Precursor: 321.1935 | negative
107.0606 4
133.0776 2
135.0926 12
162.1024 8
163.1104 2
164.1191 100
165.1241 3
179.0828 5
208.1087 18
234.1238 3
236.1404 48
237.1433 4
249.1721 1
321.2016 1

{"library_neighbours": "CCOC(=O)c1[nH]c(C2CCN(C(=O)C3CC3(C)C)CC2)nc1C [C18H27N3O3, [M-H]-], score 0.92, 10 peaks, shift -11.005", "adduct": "[M-H]-", "candidate_formulas": "C16H26N4O3 (+0.9 ppm), C15H31ClN2O3 (-4.8 ppm), C16H26F4N2 (-7.6 ppm); 18 CHNOPSFCl formulas within 10 ppm", "formula": "C16H26N4O3", "precursor_ion": "C16H25N4O3-", "smiles": "CCOC(=O)c1[nH]c(C2CCN(C(=O)CN(C)C)CC2)nc1C", "instrument": "Bruker timsTOF Pro 2", "collision_energy": "40 eV", "ccs": "199.2"}
